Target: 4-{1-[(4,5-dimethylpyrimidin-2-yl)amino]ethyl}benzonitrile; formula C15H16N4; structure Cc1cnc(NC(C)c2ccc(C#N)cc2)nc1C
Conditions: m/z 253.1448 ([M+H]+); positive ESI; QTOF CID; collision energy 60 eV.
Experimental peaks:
strong (>30%): 77.040 80.051 103.055 107.061
medium (5-30%): 82.066 92.038 102.035 102.047 104.050 124.088 128.050 130.066
weak (<5%): 75.024 101.039 105.045
